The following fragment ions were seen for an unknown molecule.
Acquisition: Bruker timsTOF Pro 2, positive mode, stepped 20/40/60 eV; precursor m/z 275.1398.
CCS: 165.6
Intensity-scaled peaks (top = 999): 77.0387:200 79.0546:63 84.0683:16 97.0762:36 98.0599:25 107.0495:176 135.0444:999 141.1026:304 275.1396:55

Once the [M+H]+ adduct is accounted for, M = 275.1398 - 1.0073 = 274.1325 Da.
10 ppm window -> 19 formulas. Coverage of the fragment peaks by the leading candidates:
C8H18N8OS +0.3 ppm, 45%
C12H19FN2O4 -1.3 ppm, 45%
C15H18N2O3 +2.8 ppm, 100%
C9H19N6O2P +6.6 ppm, 100%
C8H15FN8O2 +8.5 ppm, 100%
Result: C15H18N2O3 (+2.8 ppm, RDBE 8). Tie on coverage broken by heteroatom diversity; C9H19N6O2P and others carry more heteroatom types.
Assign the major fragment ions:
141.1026 C7H13N2O+, loss of C8H6O2
135.0444 C8H7O2+, loss of C7H12N2O
107.0495 C7H7O+, loss of C8H12N2O2
97.0762 C5H9N2+, loss of C10H10O3
79.0546 C6H7+, loss of C9H12N2O3
77.0387 C6H5+, loss of C9H14N2O3; phenyl
In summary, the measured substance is C1CC2CN(C(=O)c3cc(C)ccc3O)CCN2C1=O, of composition C15H18N2O3.
